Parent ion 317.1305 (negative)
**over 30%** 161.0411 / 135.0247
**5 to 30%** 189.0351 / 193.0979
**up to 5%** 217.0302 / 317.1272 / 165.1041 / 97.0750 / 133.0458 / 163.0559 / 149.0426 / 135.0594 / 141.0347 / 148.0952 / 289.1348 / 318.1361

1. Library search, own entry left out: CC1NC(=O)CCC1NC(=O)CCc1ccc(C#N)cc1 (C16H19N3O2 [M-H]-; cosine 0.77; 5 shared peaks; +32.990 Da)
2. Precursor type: [M-H]-
3. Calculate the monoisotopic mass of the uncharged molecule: 318.1380
4. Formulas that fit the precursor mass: C17H19FN2O3 (-0.6 ppm), C15H19ClN6 (+5.7 ppm), C13H15FN8O (+7.8 ppm), C8H24FN6O2PS (-8.0 ppm), C15H16F2N6 (-8.4 ppm); 46 CHNOPSFCl formulas within 10 ppm
5. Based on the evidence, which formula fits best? C17H19FN2O3
6. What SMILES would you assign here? NC1CCCN(C(=O)c2ccc(COc3ccc(F)cc3)o2)C1
7. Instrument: Bruker timsTOF Pro 2
8. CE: 40 eV
9. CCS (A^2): 182.6
